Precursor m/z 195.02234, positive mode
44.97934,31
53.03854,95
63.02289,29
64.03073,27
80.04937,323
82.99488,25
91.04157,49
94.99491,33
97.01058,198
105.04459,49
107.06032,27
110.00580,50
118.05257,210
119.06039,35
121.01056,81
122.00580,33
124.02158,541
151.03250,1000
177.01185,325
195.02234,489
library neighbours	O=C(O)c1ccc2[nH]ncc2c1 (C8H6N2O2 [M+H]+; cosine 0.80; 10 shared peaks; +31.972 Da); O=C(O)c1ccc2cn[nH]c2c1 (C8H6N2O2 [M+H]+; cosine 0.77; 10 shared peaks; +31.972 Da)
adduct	[M+H]+
candidate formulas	C8H6N2O2S (+0.3 ppm), C8H3F5 (-2.2 ppm), C7H8ClFO3 (+2.4 ppm), C6H8FO4P (+3.3 ppm)
formula	C8H6N2O2S
smiles	[nH]1nccc1-c1ccc(C(=O)O)s1
instrument	Orbitrap ID-X, MSn scans merged into one pseudo-MS2
collision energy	NCE 20/30/40/60 merged
